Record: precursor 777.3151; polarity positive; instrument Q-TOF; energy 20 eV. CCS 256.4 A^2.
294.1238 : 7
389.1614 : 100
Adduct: [2M+H]+
Formula: C22H20N4O3
Smiles: Cn1cc(C(=O)NCc2ccc(Cn3ccccc3=O)cc2)c(-c2ccoc2)n1
Name: 3-(furan-3-yl)-1-methyl-N-({4-[(2-oxo-1,2-dihydropyridin-1-yl)methyl]phenyl}methyl)-1H-pyrazole-4-carboxamide
